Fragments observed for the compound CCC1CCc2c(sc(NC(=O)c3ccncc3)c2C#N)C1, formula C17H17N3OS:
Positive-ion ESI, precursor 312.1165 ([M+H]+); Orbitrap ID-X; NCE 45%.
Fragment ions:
78.0334:0.11 C5H4N+
79.0412:1.00 C5H5N+
106.0282:0.54 C6H4NO+
107.0360:0.18 C6H5NO+
133.0755:0.05
150.0242:0.02 C7H6N2S+
206.0870:0.02 C11H14N2S+
312.1167:0.16 C17H18N3OS+
